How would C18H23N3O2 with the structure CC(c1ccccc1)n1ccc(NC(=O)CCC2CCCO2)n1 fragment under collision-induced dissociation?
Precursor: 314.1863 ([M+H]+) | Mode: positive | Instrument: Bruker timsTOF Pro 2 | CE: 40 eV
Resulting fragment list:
> (77.0387,7) <C6H5+>
> (79.0542,12) <C6H7+>
> (81.0699,11) <C6H9+>
> (84.0556,14) <C3H6N3+>
> (85.0284,22) <C4H5O2+>
> (103.0545,7) <C8H7+>
> (105.0701,100) <C8H9+>
> (109.0647,5) <C7H9O+>
> (127.0757,36) <C7H11O2+>
Collision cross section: 176.7
